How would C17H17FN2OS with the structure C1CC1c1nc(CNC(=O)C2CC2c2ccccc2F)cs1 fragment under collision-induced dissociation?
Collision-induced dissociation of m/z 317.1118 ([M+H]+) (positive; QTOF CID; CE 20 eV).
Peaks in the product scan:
     Ion m/z    intensity
=========================
     135.061            4
     138.038          100
     145.046            2
     155.064           29
     163.056           30
     317.112           94
CCS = 175.6
